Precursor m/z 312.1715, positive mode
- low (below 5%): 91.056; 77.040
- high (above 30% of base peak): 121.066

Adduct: [M+H]+
Formula: C18H21N3O2
Fragments: 121.066 C8H9O+; 91.056 C7H7+; 77.040 C6H5+
Name: N-{1-[(4-methoxyphenyl)methyl]-1H-pyrazol-3-yl}bicyclo[3.1.0]hexane-6-carboxamide
Smiles: COc1ccc(Cn2ccc(NC(=O)C3C4CCCC43)n2)cc1
Instrument: Bruker timsTOF Pro 2
Collision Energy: 40 eV
Ccs: 181.4
